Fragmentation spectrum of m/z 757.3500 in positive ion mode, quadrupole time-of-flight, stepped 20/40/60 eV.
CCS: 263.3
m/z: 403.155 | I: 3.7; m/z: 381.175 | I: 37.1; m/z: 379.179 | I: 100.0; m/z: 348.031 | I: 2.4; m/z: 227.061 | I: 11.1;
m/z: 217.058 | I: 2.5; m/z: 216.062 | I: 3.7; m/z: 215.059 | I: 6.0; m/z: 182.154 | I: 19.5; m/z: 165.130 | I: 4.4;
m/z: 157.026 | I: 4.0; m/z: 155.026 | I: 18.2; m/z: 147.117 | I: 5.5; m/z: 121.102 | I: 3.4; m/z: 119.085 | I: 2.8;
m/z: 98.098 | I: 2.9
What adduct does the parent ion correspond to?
[2M+H]+
Deduce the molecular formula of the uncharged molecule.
C20H27ClN2O3
SMILES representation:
COc1cc(CNC(=O)N2CC3(CCC3)C2C2CCOCC2)ccc1Cl
